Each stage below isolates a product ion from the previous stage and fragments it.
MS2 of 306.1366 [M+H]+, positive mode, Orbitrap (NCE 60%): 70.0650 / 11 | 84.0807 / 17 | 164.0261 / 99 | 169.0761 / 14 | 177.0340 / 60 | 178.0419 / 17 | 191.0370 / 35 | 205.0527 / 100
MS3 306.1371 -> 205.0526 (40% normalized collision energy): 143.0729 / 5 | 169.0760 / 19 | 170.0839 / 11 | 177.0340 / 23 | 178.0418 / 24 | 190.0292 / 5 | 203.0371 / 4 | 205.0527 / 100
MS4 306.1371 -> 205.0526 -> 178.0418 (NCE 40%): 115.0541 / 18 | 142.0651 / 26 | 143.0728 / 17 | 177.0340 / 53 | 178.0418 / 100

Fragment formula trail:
C16H21ClN3O+ -(C5H11NO)-> C11H10ClN2+ -(CHN)-> C10H9ClN+
formula: C16H20ClN3O
smiles: OCCCN1CCN(c2ccnc3cc(Cl)ccc23)CC1
